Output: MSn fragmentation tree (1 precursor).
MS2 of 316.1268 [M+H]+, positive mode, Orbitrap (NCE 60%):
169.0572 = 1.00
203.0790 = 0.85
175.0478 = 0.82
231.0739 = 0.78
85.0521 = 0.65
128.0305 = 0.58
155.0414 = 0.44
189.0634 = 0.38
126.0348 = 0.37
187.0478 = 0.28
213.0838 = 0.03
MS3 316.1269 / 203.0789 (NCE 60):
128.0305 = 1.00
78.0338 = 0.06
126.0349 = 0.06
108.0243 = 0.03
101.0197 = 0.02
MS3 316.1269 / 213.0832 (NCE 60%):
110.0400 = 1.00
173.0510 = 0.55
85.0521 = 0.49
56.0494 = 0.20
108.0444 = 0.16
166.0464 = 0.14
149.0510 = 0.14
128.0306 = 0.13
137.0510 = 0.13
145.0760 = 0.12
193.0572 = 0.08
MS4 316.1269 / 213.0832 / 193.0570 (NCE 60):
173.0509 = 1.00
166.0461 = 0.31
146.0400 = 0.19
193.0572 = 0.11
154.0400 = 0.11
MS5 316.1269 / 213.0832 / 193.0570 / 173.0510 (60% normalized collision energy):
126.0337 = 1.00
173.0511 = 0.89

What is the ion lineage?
C14H17F3N3O2+, minus C5H7NO2 gives C9H10F3N2+
C14H17F3N3O2+, minus C4H6FNO gives C10H11F2N2O+, minus H4O gives C10H7F2N2+, minus FH gives C10H6FN2+
FORMULA: C14H16F3N3O2
SMILES: O=C(NC1CC1)C1CN(c2ncccc2C(F)(F)F)CCO1
